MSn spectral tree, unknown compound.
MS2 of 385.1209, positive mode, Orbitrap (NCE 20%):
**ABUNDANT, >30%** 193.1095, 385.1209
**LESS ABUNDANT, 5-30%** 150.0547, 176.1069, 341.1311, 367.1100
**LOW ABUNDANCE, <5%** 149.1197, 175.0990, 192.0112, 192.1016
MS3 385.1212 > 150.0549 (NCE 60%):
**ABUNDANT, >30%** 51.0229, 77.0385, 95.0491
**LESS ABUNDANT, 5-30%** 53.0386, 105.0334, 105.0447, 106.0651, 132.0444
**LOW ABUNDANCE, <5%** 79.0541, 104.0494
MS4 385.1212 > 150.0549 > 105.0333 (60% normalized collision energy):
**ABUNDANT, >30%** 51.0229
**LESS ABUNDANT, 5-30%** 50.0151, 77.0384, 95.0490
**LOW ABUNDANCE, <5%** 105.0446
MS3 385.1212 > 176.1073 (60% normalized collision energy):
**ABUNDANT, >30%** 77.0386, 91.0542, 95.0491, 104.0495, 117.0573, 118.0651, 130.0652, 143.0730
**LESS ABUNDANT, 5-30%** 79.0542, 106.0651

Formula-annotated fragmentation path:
C20H21N2O4S+ -(C12H13NO2S)-> C8H8NO2+ -(CH3NO)-> C7H5O+
C20H21N2O4S+ -(C9H7NO3S)-> C11H14NO+
1. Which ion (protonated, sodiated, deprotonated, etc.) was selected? [M+H]+
2. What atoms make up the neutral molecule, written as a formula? C20H20N2O4S
3. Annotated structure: CCCCN(c1ccccc1C(=O)O)S(=O)(=O)c1cccc2cccnc12
4. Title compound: 2-[butyl(quinolin-8-ylsulfonyl)amino]benzoic acid
